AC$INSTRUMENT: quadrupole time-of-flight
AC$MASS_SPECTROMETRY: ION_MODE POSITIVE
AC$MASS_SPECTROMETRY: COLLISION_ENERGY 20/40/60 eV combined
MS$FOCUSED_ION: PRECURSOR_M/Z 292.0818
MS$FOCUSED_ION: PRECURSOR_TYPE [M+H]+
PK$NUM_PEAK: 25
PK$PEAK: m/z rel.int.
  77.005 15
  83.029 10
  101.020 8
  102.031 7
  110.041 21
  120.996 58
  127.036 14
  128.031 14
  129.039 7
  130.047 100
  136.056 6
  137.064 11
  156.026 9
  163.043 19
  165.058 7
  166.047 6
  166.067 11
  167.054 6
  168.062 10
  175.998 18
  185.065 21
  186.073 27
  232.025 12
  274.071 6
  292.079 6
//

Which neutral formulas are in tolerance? C12H15F2NO3S (+1.6 ppm), C15H17NOS2 (-2.2 ppm), C9H14ClF4N3O (-5.6 ppm), C13H14N3O3P (-9.5 ppm); 40 CHNOPSFCl formulas within 10 ppm
Predicted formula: C12H15F2NO3S
What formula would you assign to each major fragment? 186.073 C9H10F2NO+, 163.043 C6H11O3S+, 130.047 C6H6F2N+, 120.996 C3H5O3S+, 110.041 C6H5FN+
Identify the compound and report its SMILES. CC(C)S(=O)(=O)C(C)C(=O)Nc1cc(F)ccc1F
